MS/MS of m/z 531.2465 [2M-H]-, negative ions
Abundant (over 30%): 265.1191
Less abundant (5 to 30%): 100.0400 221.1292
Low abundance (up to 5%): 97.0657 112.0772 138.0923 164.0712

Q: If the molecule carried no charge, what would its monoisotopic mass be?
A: 266.1267
Q: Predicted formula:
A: C13H18N2O4
Q: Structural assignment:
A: Cc1noc(C)c1CC(C)C(=O)NC1(C(=O)O)CC1
Q: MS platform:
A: Bruker timsTOF Pro 2
Q: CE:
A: stepped 20/40/60 eV
Q: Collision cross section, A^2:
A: 226.8
